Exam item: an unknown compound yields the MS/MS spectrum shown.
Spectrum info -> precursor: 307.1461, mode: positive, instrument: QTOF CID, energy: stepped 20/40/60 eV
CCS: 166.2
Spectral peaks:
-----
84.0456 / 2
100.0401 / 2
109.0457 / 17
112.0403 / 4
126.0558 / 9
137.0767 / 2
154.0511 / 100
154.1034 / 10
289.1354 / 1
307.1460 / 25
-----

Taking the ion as [M+H]+, the neutral mass is 307.1461 - 1.0073 = 306.1388 Da.
How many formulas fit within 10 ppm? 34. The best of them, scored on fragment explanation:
C9H19FN8OS +0.5 ppm, 100%
C13H20F2N2O4 -0.9 ppm, 100%
C16H19FN2O3 +2.8 ppm, 100%
C9H16F2N8O2 +7.8 ppm, 100%
Same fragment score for C16H19FN2O3 and C13H20F2N2O4; reported formula C16H19FN2O3 (error +2.8 ppm, RDBE 8).
Sub-formulas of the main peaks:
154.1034 C9H13FN+, loss of C7H7NO3
154.0511 C7H8NO3+, loss of C9H12FN
109.0457 C7H6F+, loss of C9H14N2O3; fluorobenzyl
Fragment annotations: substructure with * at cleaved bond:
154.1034 *NCCCc1cccc(F)c1
154.0511 *C(=O)CCN1C(=O)CCC1=O
109.0457 *Cc1cccc(F)c1
Match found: C16H19FN2O3 / c1ccc(CCCNC(=O)CCN2C(=O)CCC2=O)cc1F
